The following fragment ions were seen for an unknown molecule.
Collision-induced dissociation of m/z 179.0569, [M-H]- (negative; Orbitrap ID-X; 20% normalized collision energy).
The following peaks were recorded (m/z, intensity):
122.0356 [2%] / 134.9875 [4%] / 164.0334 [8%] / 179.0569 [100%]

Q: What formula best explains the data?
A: C7H8N4O2
Q: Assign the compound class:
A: Imidazopyrimidines / Purines and purine derivatives
Q: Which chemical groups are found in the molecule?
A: imidazole, pyrimidine
Q: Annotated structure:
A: Cn1c(=O)c2[nH]cnc2n(C)c1=O
Q: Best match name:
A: theophylline
Q: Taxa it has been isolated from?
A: Paullinia cupana, Ilex paraguariensis, Theobroma cacao, among others
